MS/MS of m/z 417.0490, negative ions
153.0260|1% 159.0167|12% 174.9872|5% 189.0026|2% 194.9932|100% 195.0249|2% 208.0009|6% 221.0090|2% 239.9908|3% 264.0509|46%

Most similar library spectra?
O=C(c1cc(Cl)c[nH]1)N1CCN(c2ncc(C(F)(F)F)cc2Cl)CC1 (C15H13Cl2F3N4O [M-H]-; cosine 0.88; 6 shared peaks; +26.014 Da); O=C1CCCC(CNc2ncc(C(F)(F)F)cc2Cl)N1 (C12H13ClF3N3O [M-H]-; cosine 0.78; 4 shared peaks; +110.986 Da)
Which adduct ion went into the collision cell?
[M-H]-
Monoisotopic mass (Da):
418.0575
MolecularFormula:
C17H15Cl2F3N4O
Best-matching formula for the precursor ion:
C17H14Cl2F3N4O-
Name:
4-[3-CHLORO-5-(TRIFLUOROMETHYL)PYRIDIN-2-YL]-N-(3-CHLOROPHENYL)PIPERAZINE-1-CARBOXAMIDE
Give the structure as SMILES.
O=C(Nc1cccc(Cl)c1)N1CCN(c2ncc(C(F)(F)F)cc2Cl)CC1
Instrument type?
Orbitrap ID-X
Which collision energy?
NCE 60
